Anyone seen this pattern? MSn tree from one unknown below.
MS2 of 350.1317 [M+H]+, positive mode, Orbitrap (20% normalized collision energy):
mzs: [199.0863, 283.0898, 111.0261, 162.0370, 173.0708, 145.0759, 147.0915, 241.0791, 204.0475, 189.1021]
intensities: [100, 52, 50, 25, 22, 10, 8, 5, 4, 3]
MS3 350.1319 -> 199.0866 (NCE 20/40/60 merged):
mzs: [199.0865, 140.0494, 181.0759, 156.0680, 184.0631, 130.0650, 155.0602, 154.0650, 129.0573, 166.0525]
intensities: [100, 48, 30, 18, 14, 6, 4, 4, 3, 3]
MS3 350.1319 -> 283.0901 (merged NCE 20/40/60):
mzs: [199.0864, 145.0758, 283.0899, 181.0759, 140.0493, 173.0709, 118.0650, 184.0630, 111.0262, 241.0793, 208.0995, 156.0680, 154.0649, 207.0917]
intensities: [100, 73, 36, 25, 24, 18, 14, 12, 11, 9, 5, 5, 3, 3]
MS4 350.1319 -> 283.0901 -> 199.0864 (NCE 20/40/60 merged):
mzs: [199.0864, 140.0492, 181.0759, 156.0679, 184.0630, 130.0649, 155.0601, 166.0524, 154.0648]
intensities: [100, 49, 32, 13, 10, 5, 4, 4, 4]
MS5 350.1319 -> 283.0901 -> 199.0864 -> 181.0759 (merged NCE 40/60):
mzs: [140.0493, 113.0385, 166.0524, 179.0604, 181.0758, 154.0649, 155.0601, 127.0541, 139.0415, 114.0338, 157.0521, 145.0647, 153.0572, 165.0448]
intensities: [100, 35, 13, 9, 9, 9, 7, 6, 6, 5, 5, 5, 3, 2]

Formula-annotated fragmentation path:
C20H20N3OS+ -(C8H9NS)-> C12H11N2O+
C20H20N3OS+ -(C4H5N)-> C16H15N2OS+ -(C4H4S)-> C12H11N2O+ -(H2O)-> C12H9N2+
formula: C20H19N3OS
smiles: c1ccn(C(CC(=O)Nc2ccc3c(ccn3C)c2)c2ccsc2)c1
